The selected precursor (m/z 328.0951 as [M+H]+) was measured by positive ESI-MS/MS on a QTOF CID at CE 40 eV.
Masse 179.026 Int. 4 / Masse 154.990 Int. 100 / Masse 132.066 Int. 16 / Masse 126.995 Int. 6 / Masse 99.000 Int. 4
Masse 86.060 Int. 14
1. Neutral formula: C15H18ClNO5
2. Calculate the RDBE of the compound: 7
3. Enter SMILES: O=C(c1cc(Cl)ccc1OC(C)C)N1CCOC(C(=O)O)C1
